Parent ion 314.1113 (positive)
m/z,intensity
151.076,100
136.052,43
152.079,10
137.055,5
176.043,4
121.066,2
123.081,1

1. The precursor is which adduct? [M+H]+
2. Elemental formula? C14H14F3N3O2
3. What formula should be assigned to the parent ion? C14H15F3N3O2+
4. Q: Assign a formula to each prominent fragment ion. 176.043 C6H5F3N3+, 151.076 C9H11O2+
5. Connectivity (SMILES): COc1cccc(CNc2nccc(C(F)(F)F)n2)c1OC
6. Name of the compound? N-[(2,3-dimethoxyphenyl)methyl]-4-(trifluoromethyl)pyrimidin-2-amine
7. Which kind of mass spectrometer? Bruker timsTOF Pro 2
8. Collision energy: 20 eV
9. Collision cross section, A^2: 166.1
